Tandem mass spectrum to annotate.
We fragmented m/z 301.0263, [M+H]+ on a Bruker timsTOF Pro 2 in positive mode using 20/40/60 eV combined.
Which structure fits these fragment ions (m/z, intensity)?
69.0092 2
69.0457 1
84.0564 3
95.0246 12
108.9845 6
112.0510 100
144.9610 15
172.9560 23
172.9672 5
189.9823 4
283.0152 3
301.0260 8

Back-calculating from [M+H]+, 301.0263 - 1.0073 yields a neutral mass of 300.0190 Da.
Within 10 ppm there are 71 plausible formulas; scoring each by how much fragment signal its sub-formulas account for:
C7H11ClFN4O4P -0.1 ppm, 95%
C8H9N6O3PS -1.4 ppm, 89%
C9H9ClN6O2S -2.0 ppm, 84%
C11H10Cl2N4O2 +3.1 ppm, 97%
C10H10ClN4O3P +3.7 ppm, 97%
Tied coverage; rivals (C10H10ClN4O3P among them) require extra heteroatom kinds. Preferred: C11H10Cl2N4O2, +3.1 ppm, RDBE 8.
Fragment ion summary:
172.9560 C7H3Cl2O+, loss of C4H8N4O
144.9610 C6H3Cl2+, loss of C5H8N4O2
112.0510 C4H6N3O+, loss of C7H5Cl2NO
108.9845 C6H2Cl+, loss of C5H9ClN4O2
95.0246 C4H3N2O+, loss of C7H8Cl2N2O
Pieces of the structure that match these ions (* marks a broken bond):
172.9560 *C(=O)c1cc(Cl)ccc1Cl
144.9610 *c1cc(Cl)ccc1Cl
112.0510 *CCc1nnc(N)o1
95.0246 *CCc1nnc(*)o1
All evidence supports C11H10Cl2N4O2 with the connectivity Nc1nnc(CCNC(=O)c2cc(Cl)ccc2Cl)o1.
